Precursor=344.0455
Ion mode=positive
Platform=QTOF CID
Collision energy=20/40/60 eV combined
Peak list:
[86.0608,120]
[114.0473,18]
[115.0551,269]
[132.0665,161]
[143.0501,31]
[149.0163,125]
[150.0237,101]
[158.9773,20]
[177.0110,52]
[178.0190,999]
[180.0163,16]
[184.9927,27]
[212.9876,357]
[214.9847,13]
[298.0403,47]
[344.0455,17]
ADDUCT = [M+H]+
FORMULA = C15H15Cl2NO4
SMILES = O=C(O)C1COCCN1C(=O)C1CC1c1ccc(Cl)c(Cl)c1
NAME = 4-[2-(3,4-dichlorophenyl)cyclopropanecarbonyl]morpholine-3-carboxylic acid
